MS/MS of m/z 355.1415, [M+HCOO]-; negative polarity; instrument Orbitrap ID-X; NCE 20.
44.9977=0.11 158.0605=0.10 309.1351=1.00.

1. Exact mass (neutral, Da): 310.1430
2. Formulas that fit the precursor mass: C17H18N4O2 (+1.0 ppm), C14H27FO2S2 (-1.1 ppm), C10H18N10S (-1.2 ppm); 16 CHNOPSFCl formulas within 5 ppm
3. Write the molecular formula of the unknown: C17H18N4O2
4. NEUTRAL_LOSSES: CH2O2 (formic acid from the adduct) to 309.1351
5. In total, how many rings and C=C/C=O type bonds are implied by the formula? 11
6. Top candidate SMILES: Cc1onc(-c2ccccc2)c1C(=O)NCCCn1ccnc1
